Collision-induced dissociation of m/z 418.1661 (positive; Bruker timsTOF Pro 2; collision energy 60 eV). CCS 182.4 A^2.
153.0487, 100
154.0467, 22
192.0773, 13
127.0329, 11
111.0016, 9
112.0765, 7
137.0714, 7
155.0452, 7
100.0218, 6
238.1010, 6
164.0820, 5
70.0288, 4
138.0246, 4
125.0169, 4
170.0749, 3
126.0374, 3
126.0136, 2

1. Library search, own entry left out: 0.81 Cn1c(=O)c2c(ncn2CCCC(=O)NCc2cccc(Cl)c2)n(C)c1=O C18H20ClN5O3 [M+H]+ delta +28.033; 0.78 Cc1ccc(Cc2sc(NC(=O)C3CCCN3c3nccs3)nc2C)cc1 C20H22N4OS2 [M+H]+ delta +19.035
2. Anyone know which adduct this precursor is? [M+H]+
3. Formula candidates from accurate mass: C18H23N7O3S (+1.2 ppm), C14H28FN3O8S (+1.7 ppm), C15H33Cl2N5S2 (+8.1 ppm); 137 CHNOPSFCl formulas within 10 ppm
4. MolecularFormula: C18H23N7O3S
5. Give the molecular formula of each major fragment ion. 192.0773 C9H10N3O2+, 153.0487 C7H9N2S+, 127.0329 C5H7N2S+, 112.0765 C6H10NO+, 111.0016 C4H3N2S+
6. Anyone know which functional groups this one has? amide; piperazine; imidazole; thiazole; pyrimidine
7. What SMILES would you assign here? Cn1c(=O)c2c(ncn2CCCC(=O)N2CCN(c3nccs3)CC2)n(C)c1=O
